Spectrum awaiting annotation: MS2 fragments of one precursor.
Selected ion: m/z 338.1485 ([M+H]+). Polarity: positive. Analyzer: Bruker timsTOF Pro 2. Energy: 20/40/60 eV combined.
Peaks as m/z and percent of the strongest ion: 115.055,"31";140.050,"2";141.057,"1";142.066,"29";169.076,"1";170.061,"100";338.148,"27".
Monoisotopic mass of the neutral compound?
337.1402
Annotated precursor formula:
C17H19F3N3O+
Identify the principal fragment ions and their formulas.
170.061 C11H8NO+; 142.066 C10H8N+
m/z 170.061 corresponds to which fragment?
C11H8NO+
Seeing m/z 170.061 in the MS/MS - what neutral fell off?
C6H11F3N2
Best-fit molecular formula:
C17H18F3N3O
What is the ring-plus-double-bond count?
9
Groups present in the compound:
amide, primary amine, benzene ring, pyridine, piperidine, trifluoromethyl
2D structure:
C1CC(C(F)(F)F)N(C(=O)c2cccc3ccc(C)nc23)CC1N
